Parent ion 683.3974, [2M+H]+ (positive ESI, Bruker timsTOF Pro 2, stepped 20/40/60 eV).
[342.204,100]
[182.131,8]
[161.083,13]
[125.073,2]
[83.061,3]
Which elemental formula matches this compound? C17H23N7O
Major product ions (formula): 342.204 C17H24N7O+; 161.083 C8H9N4+
Can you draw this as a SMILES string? CN1CCOC(CNc2ccnc3c2cnn3C)C1c1cncn1C
